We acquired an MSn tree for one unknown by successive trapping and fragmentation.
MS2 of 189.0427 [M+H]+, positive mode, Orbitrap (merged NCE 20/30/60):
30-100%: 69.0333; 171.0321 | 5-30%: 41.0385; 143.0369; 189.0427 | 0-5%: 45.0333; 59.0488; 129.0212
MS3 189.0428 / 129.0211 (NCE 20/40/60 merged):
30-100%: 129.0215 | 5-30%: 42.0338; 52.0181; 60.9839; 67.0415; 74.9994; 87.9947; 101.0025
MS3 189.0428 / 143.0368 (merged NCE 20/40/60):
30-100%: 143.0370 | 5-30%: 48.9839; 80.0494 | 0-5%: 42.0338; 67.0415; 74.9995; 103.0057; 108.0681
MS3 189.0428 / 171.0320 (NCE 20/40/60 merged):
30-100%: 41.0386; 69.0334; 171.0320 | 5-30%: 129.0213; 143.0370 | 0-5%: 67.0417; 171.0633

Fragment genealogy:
C7H10ClN2O2+, minus C2H4O2 gives C5H6ClN2+
C7H10ClN2O2+, minus CH2O2 gives C6H8ClN2+
C7H10ClN2O2+, minus H2O gives C7H8ClN2O+
- What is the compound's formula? C7H9ClN2O2
- Inferred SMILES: c1nn(CC(C)C(=O)O)cc1Cl
